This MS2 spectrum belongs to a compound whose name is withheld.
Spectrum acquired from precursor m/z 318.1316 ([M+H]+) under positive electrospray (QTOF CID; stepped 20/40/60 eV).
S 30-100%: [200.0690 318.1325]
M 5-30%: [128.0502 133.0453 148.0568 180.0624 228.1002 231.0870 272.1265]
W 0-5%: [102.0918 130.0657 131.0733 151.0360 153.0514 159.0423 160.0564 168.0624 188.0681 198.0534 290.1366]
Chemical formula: C15H18F3NO3
Give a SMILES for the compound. CCC(C(=O)O)N1CCOC(c2ccccc2C(F)(F)F)C1
Proper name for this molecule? 2-{2-[2-(trifluoromethyl)phenyl]morpholin-4-yl}butanoic acid
